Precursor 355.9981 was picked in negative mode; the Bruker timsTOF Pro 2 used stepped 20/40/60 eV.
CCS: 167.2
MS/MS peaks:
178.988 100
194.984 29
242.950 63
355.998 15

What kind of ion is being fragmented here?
[M-H]-
Q: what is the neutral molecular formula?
C12H11ClF3NO4S
Annotation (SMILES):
O=C(O)C1CCCN1S(=O)(=O)c1cc(Cl)ccc1C(F)(F)F
